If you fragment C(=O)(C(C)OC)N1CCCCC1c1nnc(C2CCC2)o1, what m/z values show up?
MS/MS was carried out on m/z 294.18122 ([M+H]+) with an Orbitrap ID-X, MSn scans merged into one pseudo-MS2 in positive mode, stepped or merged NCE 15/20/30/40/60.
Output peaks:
54.03376 Th, 8 = C3H4N+
55.01779 Th, 8 = C3H3O+
55.05415 Th, 22 = C4H7+
56.04936 Th, 7 = C3H6N+
59.04896 Th, 28 = C3H7O+
82.06497 Th, 13 = C5H8N+
84.08055 Th, 100 = C5H10N+
97.03947 Th, 35 = C4H5N2O+
98.05980 Th, 3 = C5H8NO+
109.07584 Th, 5 = C6H9N2+
110.09630 Th, 66 = C7H12N+
125.07072 Th, 59 = C6H9N2O+
135.09146 Th, 8 = C8H11N2+
155.11765 Th, 8
170.11745 Th, 20 = C9H16NO2+
183.11266 Th, 2
208.14436 Th, 17 = C11H18N3O+
234.15999 Th, 31 = C13H20N3O+
294.18118 Th, 16 = C15H24N3O3+
